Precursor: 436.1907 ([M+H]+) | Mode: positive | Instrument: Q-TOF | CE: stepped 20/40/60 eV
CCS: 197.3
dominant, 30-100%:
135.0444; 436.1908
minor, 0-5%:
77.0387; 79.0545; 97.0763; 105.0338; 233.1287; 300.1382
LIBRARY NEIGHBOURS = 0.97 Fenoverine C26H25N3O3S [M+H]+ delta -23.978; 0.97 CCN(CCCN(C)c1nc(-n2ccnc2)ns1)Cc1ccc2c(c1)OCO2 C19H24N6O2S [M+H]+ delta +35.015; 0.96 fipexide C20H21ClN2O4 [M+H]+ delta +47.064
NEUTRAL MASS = 435.1828
FORMULA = C21H29N3O5S
FRAGMENTS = 135.0444 C8H7O2+, 77.0387 C6H5+
DIAGNOSTIC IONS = 135.0444 = methylenedioxybenzyl or methoxybenzoyl, 77.0387 = phenyl
RDBE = 9
GROUPS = amide, sulfone, tertiary amine, benzene ring, piperazine
SMILES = N1(CC(=O)N(C2CC2)C2CCS(=O)(=O)C2)CCN(Cc2ccc3c(c2)OCO3)CC1
NAME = 2-{4-[(1,3-dioxaindan-5-yl)methyl]piperazin-1-yl}-N-cyclopropyl-N-(1,1-dioxo-1lambda6-thiolan-3-yl)acetamide
